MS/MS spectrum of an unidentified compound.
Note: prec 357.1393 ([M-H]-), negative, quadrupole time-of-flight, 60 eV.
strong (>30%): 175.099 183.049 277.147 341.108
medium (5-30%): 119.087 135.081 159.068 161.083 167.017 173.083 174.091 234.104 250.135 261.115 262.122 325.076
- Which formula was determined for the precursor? C18H21N4O2S-
- Which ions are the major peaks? 341.108 C17H17N4O2S-, 183.049 C9H11O2S-, 175.099 C9H11N4-, 173.083 C9H9N4-, 167.017 C8H7O2S-, 161.083 C8H9N4-, 159.068 C8H7N4-, 119.087 C9H11-
- m/z 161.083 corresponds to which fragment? C8H9N4-
- How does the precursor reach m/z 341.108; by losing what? CH4
- Top-ranked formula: C18H22N4O2S
- Note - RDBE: 10
- Notes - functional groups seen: aniline nitrogen, sulfonamide, benzene ring, pyridine
- Elucidated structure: CC(C)c1ccc(S(=O)(=O)Nc2ccc3nnc(C(C)C)n3c2)cc1
